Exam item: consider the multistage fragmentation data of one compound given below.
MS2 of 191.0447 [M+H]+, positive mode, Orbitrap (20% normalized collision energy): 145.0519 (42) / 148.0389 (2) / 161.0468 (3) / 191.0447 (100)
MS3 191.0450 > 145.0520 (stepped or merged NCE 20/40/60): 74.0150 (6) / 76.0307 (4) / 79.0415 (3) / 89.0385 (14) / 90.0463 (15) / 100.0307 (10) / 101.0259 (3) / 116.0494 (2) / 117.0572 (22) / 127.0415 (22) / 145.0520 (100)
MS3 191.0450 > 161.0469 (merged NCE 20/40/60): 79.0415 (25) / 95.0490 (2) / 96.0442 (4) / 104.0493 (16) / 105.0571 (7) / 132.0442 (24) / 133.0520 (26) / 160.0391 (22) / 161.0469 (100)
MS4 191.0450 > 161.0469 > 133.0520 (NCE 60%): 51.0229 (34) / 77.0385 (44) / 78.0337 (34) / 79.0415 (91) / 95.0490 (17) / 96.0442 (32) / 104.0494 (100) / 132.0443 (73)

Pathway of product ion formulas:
C9H7N2O3+ -(NO2)-> C9H7NO+
C9H7N2O3+ -(NO)-> C9H7NO2+ -(CO)-> C8H7NO+
- Formula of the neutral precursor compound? C9H6N2O3
- Into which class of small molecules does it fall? Organoheterocyclic compounds > Quinolines and derivatives > Nitroquinolines and derivatives
- Give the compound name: Nitroxoline
- SMILES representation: O=[N+]([O-])c1ccc(O)c2ncccc12
